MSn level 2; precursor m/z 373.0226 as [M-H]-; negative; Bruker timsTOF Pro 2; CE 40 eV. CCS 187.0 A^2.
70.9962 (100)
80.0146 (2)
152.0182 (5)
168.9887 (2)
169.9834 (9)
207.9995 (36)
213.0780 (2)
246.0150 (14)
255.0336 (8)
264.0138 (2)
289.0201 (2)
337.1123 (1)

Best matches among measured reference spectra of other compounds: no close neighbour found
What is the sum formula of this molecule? C15H13ClF2N2O3S
Give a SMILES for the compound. Cc1nc(-c2ccc(Cl)cc2)sc1C(=O)NC(CC(F)F)C(=O)O
